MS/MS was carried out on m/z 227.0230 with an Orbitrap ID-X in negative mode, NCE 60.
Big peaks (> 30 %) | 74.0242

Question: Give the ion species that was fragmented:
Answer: [M-H]-
Question: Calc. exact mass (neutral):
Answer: 228.0302
Question: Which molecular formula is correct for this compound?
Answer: C9H9ClN2O3
Question: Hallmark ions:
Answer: 74.0242 = glycinate
Question: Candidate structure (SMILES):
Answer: O=C(O)CNC(=O)Nc1cccc(Cl)c1
